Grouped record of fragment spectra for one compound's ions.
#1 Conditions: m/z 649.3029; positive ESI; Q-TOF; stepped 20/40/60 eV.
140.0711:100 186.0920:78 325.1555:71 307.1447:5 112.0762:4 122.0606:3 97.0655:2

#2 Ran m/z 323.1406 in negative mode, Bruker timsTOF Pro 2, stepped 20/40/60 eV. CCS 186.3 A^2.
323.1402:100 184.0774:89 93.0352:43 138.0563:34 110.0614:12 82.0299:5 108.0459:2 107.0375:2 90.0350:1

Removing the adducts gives 324.1478 from 649.3029 as [2M+H]+, 324.1479 from 323.1406 as [M-H]-.
Q: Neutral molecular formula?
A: C19H20N2O3
Q: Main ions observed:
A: from the [2M+H]+ precursor, 325.1555 C19H21N2O3+, 307.1447 C19H19N2O2+, 186.0920 C12H12NO+, 140.0711 C7H10NO2+, 112.0762 C6H10NO+
Q: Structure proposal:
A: O=C(CCC1CCC(=O)N1)Nc1cccc(Oc2ccccc2)c1
